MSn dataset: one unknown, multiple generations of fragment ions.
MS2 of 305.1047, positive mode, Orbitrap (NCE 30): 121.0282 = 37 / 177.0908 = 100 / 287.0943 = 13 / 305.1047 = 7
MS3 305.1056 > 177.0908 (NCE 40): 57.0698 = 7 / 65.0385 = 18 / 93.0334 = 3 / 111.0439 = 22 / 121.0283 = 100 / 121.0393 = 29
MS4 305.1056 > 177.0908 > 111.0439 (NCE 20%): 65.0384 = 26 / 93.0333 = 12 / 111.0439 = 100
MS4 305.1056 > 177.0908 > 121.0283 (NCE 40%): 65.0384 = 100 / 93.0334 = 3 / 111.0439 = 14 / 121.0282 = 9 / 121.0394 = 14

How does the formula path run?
C16H18ClN2O2+ -(C5H5ClN2)-> C11H13O2+ -(C4H8)-> C7H5O2+
1. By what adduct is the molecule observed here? [M+H]+
2. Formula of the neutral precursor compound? C16H17ClN2O2
3. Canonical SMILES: CCCCOc1ccc(C(=O)Nc2ccc(Cl)cn2)cc1
